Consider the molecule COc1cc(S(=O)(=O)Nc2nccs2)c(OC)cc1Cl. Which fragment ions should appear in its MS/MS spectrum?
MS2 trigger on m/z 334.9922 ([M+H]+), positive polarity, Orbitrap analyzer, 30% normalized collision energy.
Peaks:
79.0541 <3>,
100.0089 <10> [C3H4N2S+],
108.0569 <32>,
113.0152 <6> [C6H6Cl+],
124.0518 <3>,
128.0024 <6> [C6H5ClO+],
138.9945 <7> [C7H4ClO+],
143.0258 <100> [C7H8ClO+],
159.0207 <18> [C7H8ClO2+],
169.0165 <16>,
171.0208 <97> [C8H8ClO2+],
172.0286 <24> [C8H9ClO2+],
187.0157 <49>,
234.9829 <10> [C8H8ClO4S+],
252.9935 <18>,
334.9922 <8> [C11H12ClN2O4S2+]
